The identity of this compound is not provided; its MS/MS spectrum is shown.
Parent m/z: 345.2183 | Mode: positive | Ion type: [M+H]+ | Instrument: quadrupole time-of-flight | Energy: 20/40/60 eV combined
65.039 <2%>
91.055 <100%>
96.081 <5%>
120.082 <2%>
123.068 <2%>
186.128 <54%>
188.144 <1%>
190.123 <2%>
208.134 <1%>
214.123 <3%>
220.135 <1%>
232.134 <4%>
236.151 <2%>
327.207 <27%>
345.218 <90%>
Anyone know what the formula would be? C20H28N2O3. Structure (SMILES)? O=C(CC1(O)CCCN(Cc2ccccc2)C1)N1CC2(CCOC2)C1.
